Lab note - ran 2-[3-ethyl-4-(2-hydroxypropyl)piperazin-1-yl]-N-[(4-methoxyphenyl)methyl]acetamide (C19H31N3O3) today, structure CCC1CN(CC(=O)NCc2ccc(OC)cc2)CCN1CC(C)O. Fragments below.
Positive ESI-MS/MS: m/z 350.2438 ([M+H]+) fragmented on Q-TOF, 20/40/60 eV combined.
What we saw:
Product m/z,rel. int.
121.065,100.0
350.244,98.4
185.166,16.3
156.127,10.2
111.092,9.2
77.039,5.8
102.092,5.6
91.054,5.1
Ion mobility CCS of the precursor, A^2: 187.3
